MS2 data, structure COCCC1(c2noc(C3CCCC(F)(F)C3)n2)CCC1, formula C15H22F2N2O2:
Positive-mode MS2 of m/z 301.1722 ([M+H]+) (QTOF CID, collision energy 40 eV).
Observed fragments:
peak_mz	77.039	79.055	81.070	94.066	95.061	96.081	99.061	106.066	110.061	119.067	123.092	138.092	169.078	221.109	241.116	269.147
Height	7	25	17	2	11	4	92	5	8	12	37	4	3	2	100	20
ann	-	-	C6H9+	-	-	-	C6H8F+	-	-	C6H9F2+	-	-	C8H10FN2O+	-	C12H15F2N2O+	C14H19F2N2O+
CCS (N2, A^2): 163.2
